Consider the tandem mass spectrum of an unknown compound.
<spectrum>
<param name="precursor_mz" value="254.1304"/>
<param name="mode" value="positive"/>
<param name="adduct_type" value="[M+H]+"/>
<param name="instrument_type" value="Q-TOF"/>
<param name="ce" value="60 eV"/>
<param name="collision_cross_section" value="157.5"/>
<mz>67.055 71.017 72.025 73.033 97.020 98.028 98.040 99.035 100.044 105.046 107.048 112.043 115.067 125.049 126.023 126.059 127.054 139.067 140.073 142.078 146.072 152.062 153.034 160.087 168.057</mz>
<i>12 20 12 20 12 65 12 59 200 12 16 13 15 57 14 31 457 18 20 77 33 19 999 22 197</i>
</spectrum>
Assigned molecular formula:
C12H16FN3O2
Structure, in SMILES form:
CCc1ncnc(NC2CCCC2C(=O)O)c1F
Any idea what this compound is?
rac-(1R,2S)-2-[(6-ethyl-5-fluoropyrimidin-4-yl)amino]cyclopentane-1-carboxylic acid
